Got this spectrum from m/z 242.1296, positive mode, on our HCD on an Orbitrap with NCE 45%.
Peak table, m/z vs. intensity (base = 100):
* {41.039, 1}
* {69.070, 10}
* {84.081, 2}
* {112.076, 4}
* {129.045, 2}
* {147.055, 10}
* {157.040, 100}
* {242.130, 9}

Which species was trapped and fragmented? [M+H]+. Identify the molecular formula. C14H15N3O. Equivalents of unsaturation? 9. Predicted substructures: amide, benzene ring, piperidine. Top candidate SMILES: O=C(c1ccc2nccnc2c1)N1CCCCC1. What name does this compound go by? Ampalex.
